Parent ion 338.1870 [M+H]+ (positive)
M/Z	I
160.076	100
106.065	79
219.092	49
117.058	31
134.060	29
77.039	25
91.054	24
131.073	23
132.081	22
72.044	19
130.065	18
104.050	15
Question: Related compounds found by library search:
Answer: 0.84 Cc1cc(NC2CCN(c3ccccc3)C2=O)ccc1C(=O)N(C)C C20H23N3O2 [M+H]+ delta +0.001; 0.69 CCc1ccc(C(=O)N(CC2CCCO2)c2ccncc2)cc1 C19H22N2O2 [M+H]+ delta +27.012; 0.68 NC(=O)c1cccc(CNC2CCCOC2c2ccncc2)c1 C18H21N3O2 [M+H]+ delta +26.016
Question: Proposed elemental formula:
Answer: C20H23N3O2
Question: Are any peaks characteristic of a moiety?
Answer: 77.039 = phenyl
Question: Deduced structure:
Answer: c1cc(C)c(NC2CCN(c3ccccc3)C2=O)cc1C(=O)N(C)C
Question: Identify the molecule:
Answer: N,N,4-trimethyl-3-[(2-oxo-1-phenylpyrrolidin-3-yl)amino]benzamide
Question: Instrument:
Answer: Bruker timsTOF Pro 2
Question: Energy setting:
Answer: 60 eV
Question: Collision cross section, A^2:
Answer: 181.9
